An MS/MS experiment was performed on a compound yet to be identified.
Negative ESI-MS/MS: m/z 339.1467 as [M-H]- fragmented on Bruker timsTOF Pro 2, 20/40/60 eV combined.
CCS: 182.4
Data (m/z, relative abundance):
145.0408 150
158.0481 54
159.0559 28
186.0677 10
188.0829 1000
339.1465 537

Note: [M-H]- assumed; M = 339.1467 + 1.0073 = 340.1540 Da.
There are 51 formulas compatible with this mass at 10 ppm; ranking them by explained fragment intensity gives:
C11H20N10OS -0.7 ppm, 100%
C18H20N4O3 +1.3 ppm, 100%
C16H17FN8 -6.0 ppm, 100%
C18H20F4N2 -6.7 ppm, 100%
Fragments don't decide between C18H20N4O3 and C16H17FN8 here. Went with C18H20N4O3 (+1.3 ppm, RDBE 11).
Annotated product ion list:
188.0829 C10H10N3O-, loss of C8H9NO2
158.0481 C9H6N2O-, loss of C9H13N2O2
145.0408 C8H5N2O-, loss of C10H14N2O2
Candidate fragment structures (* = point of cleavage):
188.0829 *N(C)Cc1nc2ccccc2c(=O)[nH]1
158.0481 *Cc1nc2ccccc2c(=O)[nH]1
145.0408 *c1nc2ccccc2c(=O)[nH]1
The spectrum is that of 1-cyclopropyl-N-methyl-5-oxo-N-[(4-oxo-3,4-dihydroquinazolin-2-yl)methyl]pyrrolidine-3-carboxamide, C18H20N4O3, SMILES CN(Cc1nc2ccccc2c(=O)[nH]1)C(=O)C1CC(=O)N(C2CC2)C1.
